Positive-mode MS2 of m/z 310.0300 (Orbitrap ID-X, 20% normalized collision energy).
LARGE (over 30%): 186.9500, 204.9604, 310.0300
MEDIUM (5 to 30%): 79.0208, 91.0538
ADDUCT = [M+H]+
FORMULA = C11H12BrN5O
SMILES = Cc1cc(C)nc(NC(=O)c2nn(C)cc2Br)n1
